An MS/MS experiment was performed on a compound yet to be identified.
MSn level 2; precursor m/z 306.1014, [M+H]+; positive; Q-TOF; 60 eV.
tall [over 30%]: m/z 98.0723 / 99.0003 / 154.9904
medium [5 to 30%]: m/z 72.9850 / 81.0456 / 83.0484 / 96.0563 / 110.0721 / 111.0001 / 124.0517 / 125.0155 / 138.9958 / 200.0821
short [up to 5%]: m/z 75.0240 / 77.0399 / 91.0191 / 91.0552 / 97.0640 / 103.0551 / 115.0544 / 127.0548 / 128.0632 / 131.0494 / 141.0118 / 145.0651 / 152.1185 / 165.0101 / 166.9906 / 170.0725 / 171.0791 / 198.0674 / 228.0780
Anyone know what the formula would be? C15H16ClN3O2. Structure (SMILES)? n1ccn(C)c1NC(=O)c1c(Cl)cccc1OCC1CC1.
